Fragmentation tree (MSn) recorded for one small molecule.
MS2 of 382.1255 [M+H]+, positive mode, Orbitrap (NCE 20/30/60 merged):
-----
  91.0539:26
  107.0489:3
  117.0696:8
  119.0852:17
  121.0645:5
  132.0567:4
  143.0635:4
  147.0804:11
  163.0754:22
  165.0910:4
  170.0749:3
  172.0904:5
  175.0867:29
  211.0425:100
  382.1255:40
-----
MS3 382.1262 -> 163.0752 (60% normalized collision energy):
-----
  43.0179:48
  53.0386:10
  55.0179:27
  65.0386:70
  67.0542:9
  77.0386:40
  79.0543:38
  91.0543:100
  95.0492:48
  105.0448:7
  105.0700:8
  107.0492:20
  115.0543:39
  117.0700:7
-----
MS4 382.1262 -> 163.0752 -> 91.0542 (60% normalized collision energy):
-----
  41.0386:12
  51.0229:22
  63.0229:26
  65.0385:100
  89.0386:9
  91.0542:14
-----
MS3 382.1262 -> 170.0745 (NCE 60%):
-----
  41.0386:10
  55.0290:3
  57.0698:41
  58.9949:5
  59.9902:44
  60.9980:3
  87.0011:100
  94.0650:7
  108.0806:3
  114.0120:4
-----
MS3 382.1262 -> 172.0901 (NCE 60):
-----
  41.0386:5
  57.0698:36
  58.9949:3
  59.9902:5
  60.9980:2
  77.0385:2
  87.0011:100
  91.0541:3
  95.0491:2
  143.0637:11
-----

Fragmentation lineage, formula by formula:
C17H24N3O3S2+ -(C10H12O3S)-> C7H12N3S+
C17H24N3O3S2+ -(C10H10O3S)-> C7H14N3S+
- From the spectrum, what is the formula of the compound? C17H23N3O3S2
- Give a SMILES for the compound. CC1(C)Cc2cc(S(=O)(=O)NCc3nnc(C(C)(C)C)s3)ccc2O1
